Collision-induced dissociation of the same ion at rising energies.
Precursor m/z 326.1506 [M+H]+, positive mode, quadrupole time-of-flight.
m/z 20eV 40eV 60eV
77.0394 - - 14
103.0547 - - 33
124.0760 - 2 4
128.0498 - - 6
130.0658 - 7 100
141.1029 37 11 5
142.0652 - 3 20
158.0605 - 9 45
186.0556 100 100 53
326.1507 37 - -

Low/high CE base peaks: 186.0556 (C11H8NO2+) / 130.0658 (C9H8N+).
{"formula": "C18H19N3O3", "smiles": "c1(C(=O)N2CCCC3C(=O)NCC32)cnc2c(C)cccc2c1O"}
